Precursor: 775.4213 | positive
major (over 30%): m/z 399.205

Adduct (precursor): [2M+Na]+
Empirical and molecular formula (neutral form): C24H28N2O2
Composition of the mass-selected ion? C48H56N4NaO4+
Assign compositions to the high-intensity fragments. 399.205 C24H28N2NaO2+
Instrument: Bruker timsTOF Pro 2
Energy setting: 60 eV
Collision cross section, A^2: 280.1
